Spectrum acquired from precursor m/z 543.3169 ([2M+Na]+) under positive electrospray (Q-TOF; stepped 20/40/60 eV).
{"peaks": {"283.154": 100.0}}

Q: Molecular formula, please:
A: C14H20N4O
